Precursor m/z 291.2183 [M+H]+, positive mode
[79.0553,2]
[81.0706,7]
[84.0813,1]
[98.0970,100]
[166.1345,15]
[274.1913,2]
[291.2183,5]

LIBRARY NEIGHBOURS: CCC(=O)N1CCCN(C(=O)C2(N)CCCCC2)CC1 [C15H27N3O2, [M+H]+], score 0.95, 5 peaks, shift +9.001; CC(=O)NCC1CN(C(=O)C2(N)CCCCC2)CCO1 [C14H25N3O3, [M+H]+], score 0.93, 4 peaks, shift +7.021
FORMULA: C16H26N4O
PRECURSOR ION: C16H27N4O+
RDBE: 6
SMILES: Cn1nccc1C1CCN(C(=O)C2(N)CCCCC2)CC1
INSTRUMENT: Bruker timsTOF Pro 2
COLLISION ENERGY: 20/40/60 eV combined
CCS: 175.8
